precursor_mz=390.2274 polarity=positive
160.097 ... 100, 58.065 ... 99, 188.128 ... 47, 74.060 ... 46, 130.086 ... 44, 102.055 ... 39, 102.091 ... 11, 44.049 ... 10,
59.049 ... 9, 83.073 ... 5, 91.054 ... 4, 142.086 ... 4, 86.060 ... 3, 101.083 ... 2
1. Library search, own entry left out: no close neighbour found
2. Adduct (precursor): [M]+
3. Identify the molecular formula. C22H32NO5+
4. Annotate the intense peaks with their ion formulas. 188.128 C9H18NO3+; 160.097 C7H14NO3+; 130.086 C6H12NO2+; 102.091 C5H12NO+; 102.055 C4H8NO2+; 74.060 C3H8NO+; 58.065 C3H8N+; 44.049 C2H6N+
5. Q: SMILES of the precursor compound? CCOC(=O)C[N+]1(C)CCC(OC(=O)C(O)(c2ccccc2)C2CCCC2)C1
6. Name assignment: Sofpironium
7. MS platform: Orbitrap ID-X
8. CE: 60% (normalized)
